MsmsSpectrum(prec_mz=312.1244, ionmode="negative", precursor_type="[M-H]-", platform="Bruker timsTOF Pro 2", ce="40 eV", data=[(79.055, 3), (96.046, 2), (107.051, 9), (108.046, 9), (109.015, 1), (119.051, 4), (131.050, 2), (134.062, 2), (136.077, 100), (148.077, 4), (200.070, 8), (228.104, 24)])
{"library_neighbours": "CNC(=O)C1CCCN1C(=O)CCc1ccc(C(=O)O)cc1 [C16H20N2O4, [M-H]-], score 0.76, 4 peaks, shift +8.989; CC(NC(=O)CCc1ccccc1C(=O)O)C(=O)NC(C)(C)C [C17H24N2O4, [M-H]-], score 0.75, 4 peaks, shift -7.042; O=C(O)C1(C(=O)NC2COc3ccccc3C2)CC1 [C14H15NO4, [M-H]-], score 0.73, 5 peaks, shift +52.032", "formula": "C18H19NO4", "smiles": "O=C(O)c1ccc(CCC(=O)N2CCCC2c2ccco2)cc1", "name": "4-{3-[2-(furan-2-yl)pyrrolidin-1-yl]-3-oxopropyl}benzoic acid"}
